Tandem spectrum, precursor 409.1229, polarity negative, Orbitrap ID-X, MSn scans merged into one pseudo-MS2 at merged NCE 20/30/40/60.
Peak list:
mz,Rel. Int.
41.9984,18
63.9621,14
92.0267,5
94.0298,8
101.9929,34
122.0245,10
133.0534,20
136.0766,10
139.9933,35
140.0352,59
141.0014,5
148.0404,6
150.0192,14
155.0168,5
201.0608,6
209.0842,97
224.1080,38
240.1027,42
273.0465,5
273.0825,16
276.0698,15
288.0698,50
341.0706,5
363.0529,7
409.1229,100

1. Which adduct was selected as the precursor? [M-H]-
2. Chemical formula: C22H22N2O4S
3. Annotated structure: COc1ccccc1N(C)S(=O)(=O)c1ccc(C(=O)NCc2ccccc2)cc1
